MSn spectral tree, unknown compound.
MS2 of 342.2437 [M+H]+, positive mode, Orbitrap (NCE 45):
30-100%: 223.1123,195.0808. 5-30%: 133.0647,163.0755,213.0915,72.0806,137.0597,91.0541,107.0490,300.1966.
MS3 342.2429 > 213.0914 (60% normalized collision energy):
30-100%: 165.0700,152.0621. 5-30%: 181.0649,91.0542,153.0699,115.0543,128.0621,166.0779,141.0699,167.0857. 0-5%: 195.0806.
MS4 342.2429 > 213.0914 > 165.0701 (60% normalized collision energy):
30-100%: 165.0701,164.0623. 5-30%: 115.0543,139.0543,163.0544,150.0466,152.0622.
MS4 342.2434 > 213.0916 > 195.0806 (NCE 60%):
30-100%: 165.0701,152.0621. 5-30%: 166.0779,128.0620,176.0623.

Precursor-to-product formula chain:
C22H32NO2+ -(C8H19N)-> C14H13O2+ -(CH4O2)-> C13H9+
C22H32NO2+ -(C8H19N)-> C14H13O2+ -(H2O)-> C14H11O+
{"formula": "C22H31NO2", "smiles": "CC(C)N(CCC(c1ccccc1)c1cc(CO)ccc1O)C(C)C", "name": "Desfesoterodine"}
